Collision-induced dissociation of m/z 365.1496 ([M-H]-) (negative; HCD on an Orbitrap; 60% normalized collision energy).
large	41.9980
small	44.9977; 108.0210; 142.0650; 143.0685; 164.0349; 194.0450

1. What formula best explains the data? C21H22N2O4
2. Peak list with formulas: 142.0650 C10H8N-, 108.0210 C6H4O2-, 41.9980 CNO-
3. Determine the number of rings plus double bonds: 12
4. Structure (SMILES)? COc1cc2c(cc1C(=O)NCCc1c[nH]c3ccccc13)OCCCO2
